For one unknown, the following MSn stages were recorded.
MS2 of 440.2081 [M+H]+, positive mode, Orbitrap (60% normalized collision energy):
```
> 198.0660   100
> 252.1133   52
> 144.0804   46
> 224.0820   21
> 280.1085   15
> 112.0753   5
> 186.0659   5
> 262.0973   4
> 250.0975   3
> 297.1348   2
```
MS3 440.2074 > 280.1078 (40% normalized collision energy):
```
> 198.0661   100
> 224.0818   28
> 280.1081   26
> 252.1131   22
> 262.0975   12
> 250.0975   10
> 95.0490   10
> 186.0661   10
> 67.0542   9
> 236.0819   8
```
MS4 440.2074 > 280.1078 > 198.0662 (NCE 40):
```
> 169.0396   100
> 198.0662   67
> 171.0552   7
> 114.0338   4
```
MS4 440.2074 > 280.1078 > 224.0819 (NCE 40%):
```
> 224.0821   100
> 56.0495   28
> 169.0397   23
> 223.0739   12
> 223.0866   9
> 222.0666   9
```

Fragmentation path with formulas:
C26H26N5O2+ -(C10H12N2)-> C16H14N3O2+ -(C5H6O)-> C11H8N3O+
C26H26N5O2+ -(C10H12N2)-> C16H14N3O2+ -(C3H4O)-> C13H10N3O+
1. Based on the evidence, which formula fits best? C26H25N5O2
2. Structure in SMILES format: C(CNC(=O)C1CCN(c2ncnc3c2oc2ccccc23)CC1)c1c[nH]c2ccccc12
